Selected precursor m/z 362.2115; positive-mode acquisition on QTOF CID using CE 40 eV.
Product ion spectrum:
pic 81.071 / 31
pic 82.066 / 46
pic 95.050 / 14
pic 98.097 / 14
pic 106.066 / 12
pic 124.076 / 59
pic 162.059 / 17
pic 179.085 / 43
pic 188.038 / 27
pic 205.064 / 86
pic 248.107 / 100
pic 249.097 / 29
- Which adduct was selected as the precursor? [M+H]+
- Formula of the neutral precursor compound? C16H31N3O4S
- Groups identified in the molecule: sulfonamide, urea, piperidine
- Please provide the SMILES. NS(=O)(=O)CC1CCN(C(=O)NCCOC2CCCCCC2)CC1
